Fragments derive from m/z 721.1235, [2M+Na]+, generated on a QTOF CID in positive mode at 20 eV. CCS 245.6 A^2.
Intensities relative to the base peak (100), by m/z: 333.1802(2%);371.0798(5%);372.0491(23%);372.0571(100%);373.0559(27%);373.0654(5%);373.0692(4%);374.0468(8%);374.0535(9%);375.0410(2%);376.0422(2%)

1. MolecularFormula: C14H15N5O2S2
